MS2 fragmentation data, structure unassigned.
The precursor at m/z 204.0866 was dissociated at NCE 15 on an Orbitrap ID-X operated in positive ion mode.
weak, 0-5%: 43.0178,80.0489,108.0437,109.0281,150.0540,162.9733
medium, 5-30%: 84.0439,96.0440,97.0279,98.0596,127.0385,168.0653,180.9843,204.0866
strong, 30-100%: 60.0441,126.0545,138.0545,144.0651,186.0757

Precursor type [M+H-H2O]+; M(neutral) = 204.0866 + 17.0033 = 221.0899 Da.
3 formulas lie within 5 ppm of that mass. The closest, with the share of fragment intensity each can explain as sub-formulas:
C8H15NO6 -0.2 ppm, 75%
C9H19NOS2 -4.2 ppm, 1%
The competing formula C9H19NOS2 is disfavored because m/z 144.0651, explained by C8H15NO6 as C6H10NO3+, is not a subformula ion of it.
Highest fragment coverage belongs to C8H15NO6, which deviates by -0.2 ppm and has RDBE 2.
Identify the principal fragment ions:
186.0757 C8H12NO4+, loss of water (H2O)
144.0651 C6H10NO3+, loss of C2H4O2
138.0545 C7H8NO2+, loss of CH6O3
126.0545 C6H8NO2+, loss of C2H6O3
60.0441 C2H6NO+, loss of C6H8O4
Substructure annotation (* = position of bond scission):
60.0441 *NC(C)=O
Which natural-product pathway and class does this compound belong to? Carbohydrates; Aminosugars and aminoglycosides; Aminosugars
Reported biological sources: Phaseolus vulgaris, Homo sapiens
Best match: CC(=O)NC(C=O)C(O)C(O)C(O)CO [C8H15NO6]
